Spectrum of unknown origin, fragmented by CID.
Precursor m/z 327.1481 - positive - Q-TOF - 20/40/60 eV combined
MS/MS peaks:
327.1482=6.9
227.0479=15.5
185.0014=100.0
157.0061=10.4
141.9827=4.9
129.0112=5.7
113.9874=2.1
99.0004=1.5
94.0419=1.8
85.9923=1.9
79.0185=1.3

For [M+H]+ the neutral molecule weighs 327.1481 - 1.0073 = 326.1408.
Neutral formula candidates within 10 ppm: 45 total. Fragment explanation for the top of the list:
C16H23ClN2O3 +3.4 ppm, 100%
C15H23N2O4P +3.9 ppm, 100%
C12H21F3N4OS +6.2 ppm, 100%
C10H18N10OS +6.9 ppm, 100%
NOTE: C16H23ClN2O3 and C15H23N2O4P tie on coverage -> reporting C16H23ClN2O3 (+3.4 ppm, RDBE 6)
So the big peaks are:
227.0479 C11H12ClO3+, loss of C5H12N2
185.0014 C8H6ClO3+, loss of C8H18N2
157.0061 C7H6ClO2+, loss of C9H18N2O
129.0112 C6H6ClO+, loss of C10H18N2O2
Substructures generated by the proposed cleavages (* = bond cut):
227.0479 *C(=O)c1cc(Cl)c(OC(C)C)c(OC)c1
185.0014 *Oc1c(Cl)cc(C(*)=O)cc1OC
157.0061 *Oc1c(Cl)cc(*)cc1OC
Everything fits CC(C)Oc1c(Cl)cc(C(=O)N2CCNC(C)C2)cc1OC, a C16H23ClN2O3 molecule.
